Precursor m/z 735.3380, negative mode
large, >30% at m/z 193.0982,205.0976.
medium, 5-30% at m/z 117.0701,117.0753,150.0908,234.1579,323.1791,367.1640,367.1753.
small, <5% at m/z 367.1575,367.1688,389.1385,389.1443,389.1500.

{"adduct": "[2M-H]-", "formula": "C21H24N2O4", "precursor_ion": "C42H47N4O8-", "fragments": "205.0976 C11H13N2O2-, 193.0982 C10H13N2O2-, 117.0701 C9H9-", "rdbe": "11", "smiles": "CC(C)Cc1cc(C(=O)N2CC(C(=O)O)C(c3ccccc3)C2)cc(O)n1", "instrument": "Bruker timsTOF Pro 2", "collision_energy": "60 eV", "ccs": "269.9"}
